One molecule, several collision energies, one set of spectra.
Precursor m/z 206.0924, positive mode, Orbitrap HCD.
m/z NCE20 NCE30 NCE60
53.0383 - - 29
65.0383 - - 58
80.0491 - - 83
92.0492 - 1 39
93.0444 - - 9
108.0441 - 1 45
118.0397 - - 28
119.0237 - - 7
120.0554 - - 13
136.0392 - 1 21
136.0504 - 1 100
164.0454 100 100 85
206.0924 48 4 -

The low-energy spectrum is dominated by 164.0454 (C7H6N3O2+), the high-energy spectrum by 136.0504 (C6H6N3O+).
Q: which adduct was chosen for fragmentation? [M+H]+. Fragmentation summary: 164.0454 C7H6N3O2+, 136.0504 C6H6N3O+, 120.0554 C6H6N3+, 118.0397 C6H4N3+. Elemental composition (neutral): C10H11N3O2. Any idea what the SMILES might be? n1cc(C(=O)O)cc2cnn(C(C)C)c12.
